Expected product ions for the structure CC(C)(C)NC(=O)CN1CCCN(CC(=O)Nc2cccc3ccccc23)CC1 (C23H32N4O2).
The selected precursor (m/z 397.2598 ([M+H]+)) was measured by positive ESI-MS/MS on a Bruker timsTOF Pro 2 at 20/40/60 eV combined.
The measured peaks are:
pico 82.066 intens. 5.7 "C5H8N+" | pico 96.081 intens. 5.4 "C6H10N+" | pico 101.071 intens. 5.2 "C4H9N2O+" | pico 112.100 intens. 13.5 "C6H12N2+" | pico 125.108 intens. 11.5 "C7H13N2+" | pico 156.081 intens. 10.8 "C11H10N+" | pico 182.060 intens. 5.9 "C12H8NO+" | pico 226.192 intens. 9.9 "C12H24N3O+" | pico 227.118 intens. 5.5 "C14H15N2O+" | pico 253.134 intens. 4.6 "C16H17N2O+" | pico 296.176 intens. 10.9 "C18H22N3O+" | pico 397.261 intens. 100.0 "C23H33N4O2+"
CCS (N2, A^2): 201.7
